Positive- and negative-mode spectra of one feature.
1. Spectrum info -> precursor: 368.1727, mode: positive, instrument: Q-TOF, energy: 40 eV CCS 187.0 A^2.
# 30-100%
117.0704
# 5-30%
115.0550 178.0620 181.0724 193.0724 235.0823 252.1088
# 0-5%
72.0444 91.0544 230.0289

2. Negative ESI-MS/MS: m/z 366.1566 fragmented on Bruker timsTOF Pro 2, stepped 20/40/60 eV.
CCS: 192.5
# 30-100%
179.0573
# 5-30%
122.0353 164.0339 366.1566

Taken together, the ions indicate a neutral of 367.1654 from 368.1727 as [M+H]+, 367.1639 from 366.1566 as [M-H]-.
Formula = C19H21N5O3
Fragments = from the [M+H]+ precursor, 252.1088 C10H14N5O3+, 235.0823 C10H11N4O3+, 181.0724 C7H9N4O2+, 117.0704 C9H9+, 115.0550 C9H7+
Smiles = Cn1c(=O)c2c(ncn2CCC(=O)NC2CCc3ccccc32)n(C)c1=O
